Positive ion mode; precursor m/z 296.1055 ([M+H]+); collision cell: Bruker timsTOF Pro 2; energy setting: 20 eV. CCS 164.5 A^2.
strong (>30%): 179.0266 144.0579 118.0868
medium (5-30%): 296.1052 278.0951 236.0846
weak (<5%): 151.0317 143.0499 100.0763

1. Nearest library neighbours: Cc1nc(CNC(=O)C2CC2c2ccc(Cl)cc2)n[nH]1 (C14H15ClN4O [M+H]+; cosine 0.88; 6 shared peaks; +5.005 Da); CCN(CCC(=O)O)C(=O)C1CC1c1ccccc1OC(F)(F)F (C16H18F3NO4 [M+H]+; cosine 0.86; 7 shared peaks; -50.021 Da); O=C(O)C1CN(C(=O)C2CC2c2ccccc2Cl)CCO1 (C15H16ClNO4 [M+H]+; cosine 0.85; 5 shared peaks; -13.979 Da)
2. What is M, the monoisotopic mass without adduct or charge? 295.0975
3. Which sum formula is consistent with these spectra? C15H18ClNO3
4. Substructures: carboxylic acid; amide; benzene ring; aryl chloride
5. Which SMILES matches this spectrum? CCN(CCC(=O)O)C(=O)C1CC1c1ccccc1Cl
